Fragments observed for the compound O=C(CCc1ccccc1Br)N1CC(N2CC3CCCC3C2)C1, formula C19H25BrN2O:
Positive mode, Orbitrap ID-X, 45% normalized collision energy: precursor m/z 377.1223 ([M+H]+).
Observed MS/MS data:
strong (>30%): 150.127
medium (5-30%): 56.049 110.096 124.112 136.112 166.146 167.154 182.980
